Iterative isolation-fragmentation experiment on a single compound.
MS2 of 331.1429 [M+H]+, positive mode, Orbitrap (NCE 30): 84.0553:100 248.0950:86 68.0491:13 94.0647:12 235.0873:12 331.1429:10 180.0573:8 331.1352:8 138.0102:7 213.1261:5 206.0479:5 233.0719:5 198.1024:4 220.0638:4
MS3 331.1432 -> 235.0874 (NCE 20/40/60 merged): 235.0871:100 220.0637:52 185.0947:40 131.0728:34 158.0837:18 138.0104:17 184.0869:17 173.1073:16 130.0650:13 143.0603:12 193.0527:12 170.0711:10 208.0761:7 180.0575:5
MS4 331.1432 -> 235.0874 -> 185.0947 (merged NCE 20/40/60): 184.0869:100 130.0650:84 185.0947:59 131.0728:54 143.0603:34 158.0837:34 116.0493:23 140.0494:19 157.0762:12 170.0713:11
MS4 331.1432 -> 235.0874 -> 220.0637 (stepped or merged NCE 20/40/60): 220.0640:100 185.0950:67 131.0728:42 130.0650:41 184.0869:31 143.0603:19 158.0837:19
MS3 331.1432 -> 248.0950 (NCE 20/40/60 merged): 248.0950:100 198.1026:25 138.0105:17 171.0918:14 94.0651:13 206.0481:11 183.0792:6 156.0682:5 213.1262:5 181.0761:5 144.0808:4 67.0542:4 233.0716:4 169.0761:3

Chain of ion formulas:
C16H20ClN6+ -(C4H6N3)-> C12H14ClN3+ -(CH3Cl)-> C11H11N3+
C16H20ClN6+ -(C4H6N3)-> C12H14ClN3+ -(CH3)-> C11H11ClN3+
C16H20ClN6+ -(C3H5N3)-> C13H15ClN3+
Question: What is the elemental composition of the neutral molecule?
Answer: C16H19ClN6
Question: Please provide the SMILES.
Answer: CC(C)c1c(NCc2cnnn2C)cnn1-c1ccccc1Cl
Question: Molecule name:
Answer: 1-(2-chlorophenyl)-N-[(1-methyl-1H-1,2,3-triazol-5-yl)methyl]-5-(propan-2-yl)-1H-pyrazol-4-amine
